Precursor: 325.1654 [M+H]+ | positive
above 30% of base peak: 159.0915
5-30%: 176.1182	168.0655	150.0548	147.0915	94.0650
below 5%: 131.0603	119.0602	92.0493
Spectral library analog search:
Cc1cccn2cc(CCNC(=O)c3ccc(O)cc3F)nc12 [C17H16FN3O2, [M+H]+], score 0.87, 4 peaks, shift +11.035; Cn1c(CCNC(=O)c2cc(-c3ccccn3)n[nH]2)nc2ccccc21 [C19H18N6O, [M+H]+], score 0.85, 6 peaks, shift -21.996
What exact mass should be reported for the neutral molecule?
324.1586
Possible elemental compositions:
C15H24ClF3N2 (+0.3 ppm), C18H20N4O2 (-1.5 ppm), C13H23F3N4S (-4.4 ppm); 18 CHNOPSFCl formulas within 5 ppm
What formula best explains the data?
C18H20N4O2
Give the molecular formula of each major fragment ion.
159.0915 C10H11N2+, 150.0548 C8H8NO2+, 147.0915 C9H11N2+
MS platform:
Orbitrap ID-X
Which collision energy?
NCE 60
